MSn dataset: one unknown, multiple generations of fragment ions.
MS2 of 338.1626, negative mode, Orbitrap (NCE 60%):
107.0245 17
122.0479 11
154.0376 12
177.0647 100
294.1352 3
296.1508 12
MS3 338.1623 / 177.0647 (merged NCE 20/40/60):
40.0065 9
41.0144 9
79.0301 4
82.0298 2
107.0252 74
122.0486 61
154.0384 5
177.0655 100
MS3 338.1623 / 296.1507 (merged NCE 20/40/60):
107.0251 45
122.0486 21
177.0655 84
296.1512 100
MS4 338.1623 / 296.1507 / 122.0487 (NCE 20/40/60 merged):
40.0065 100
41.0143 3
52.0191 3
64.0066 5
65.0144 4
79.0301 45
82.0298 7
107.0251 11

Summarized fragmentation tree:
C18H20N5O2-, minus C11H13O gives C7H7N5O-
C18H20N5O2-, minus C2H2O gives C16H18N5O-
{"adduct": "[M-H]-", "formula": "C18H21N5O2", "smiles": "CCc1ccc(CN(C(C)=O)c2nc3nc(C)c(C)c(=O)n3[nH]2)cc1", "name": "N-{5,6-DIMETHYL-7-OXO-4H,7H-[1,2,4]TRIAZOLO[1,5-A]PYRIMIDIN-2-YL}-N-[(4-ETHYLPHENYL)METHYL]ACETAMIDE"}
